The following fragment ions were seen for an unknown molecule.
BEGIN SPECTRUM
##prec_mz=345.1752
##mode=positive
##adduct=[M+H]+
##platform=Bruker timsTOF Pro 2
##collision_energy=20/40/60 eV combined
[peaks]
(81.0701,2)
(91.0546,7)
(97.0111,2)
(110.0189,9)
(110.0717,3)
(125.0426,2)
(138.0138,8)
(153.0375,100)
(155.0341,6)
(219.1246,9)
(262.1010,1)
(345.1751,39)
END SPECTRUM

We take [M+H]+, so the intact neutral weighs 345.1752 - 1.0073 = 344.1679 Da.
Got 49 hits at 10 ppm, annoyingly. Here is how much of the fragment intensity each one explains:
C18H24N4OS +2.4 ppm, 100%
C17H28O5S +6.3 ppm, 99%
C11H21FN10S +6.9 ppm, 100%
Tied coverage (C18H24N4OS / C11H21FN10S). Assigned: C18H24N4OS | +2.4 ppm | RDBE 9
Peak-by-peak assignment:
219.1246 C11H15N4O+, loss of C7H10S
153.0375 C8H9OS+, loss of C10H16N4
110.0189 C6H6S+, loss of C12H19N4O
Confirmed: CCc1sc(C(=O)N2CCC(Nc3ccc(C)nn3)CC2)cc1C (C18H24N4OS).
